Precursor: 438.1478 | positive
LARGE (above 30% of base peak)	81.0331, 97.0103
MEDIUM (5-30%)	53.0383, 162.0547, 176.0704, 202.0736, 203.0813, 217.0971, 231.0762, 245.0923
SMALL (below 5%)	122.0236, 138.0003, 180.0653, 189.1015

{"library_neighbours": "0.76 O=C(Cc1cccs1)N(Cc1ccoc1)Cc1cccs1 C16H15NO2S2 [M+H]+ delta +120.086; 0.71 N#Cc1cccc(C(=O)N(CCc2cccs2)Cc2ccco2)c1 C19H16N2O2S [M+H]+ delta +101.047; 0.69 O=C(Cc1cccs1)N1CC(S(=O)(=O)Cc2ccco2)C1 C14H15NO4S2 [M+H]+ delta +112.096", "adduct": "[M+H]+", "formula": "C23H23N3O4S", "precursor_ion": "C23H24N3O4S+", "smiles": "COc1ccc(OC)c(-c2cc(C(=O)N(Cc3ccsc3)Cc3ccco3)n(C)n2)c1", "instrument": "Orbitrap ID-X", "collision_energy": "60% (normalized)"}
